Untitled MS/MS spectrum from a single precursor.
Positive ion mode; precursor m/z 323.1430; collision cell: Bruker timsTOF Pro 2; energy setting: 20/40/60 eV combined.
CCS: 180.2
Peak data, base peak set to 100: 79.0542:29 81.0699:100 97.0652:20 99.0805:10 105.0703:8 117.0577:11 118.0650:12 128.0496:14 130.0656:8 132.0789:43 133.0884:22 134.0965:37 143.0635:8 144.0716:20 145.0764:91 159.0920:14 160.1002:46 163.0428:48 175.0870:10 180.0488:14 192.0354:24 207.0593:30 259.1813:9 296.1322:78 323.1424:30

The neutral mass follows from [M+H]+ as 323.1430 - 1.0073 = 322.1357 Da.
The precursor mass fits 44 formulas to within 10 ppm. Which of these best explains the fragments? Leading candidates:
C14H16F2N6O +1.1 ppm, 85%
C16H22N2O3S +1.9 ppm, 100%
C14H19FN6S -5.8 ppm, 85%
C16H19FN2O4 +8.8 ppm, 85%
The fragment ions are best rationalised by C16H22N2O3S (delta +1.9 ppm, RDBE 7).
Can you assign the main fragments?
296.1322 C15H22NO3S+, loss of hydrogen cyanide (CHN)
163.0428 C6H11O3S+, loss of C10H12N2
160.1002 C10H12N2+, loss of C6H11O3S
145.0764 C9H9N2+, loss of C7H14O3S
81.0699 C6H9+, loss of C10H14N2O3S
Compound: N-[4-(1-cyano-1-methylethyl)phenyl]-1-(oxan-2-yl)methanesulfonamide. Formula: C16H22N2O3S. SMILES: CC(C)(C#N)c1ccc(NS(=O)(=O)CC2CCCCO2)cc1.
Stereochemistry: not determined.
